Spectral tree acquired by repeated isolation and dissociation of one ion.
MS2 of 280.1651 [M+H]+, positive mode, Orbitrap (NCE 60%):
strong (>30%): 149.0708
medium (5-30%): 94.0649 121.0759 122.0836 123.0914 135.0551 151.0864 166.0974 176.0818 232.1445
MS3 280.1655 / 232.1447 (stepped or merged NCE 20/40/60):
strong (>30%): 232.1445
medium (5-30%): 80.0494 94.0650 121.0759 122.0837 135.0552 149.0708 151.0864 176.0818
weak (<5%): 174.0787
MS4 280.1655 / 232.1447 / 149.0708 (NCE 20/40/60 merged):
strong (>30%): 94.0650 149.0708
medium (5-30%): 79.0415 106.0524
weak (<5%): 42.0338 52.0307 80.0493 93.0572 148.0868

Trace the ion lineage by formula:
C14H22N3O3+, minus CH4O2 gives C13H18N3O+, minus C5H9N gives C8H9N2O+
{"formula": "C14H21N3O3", "smiles": "CN(C)c1ccc(C(=O)NCC2(O)CCOCC2)cn1"}
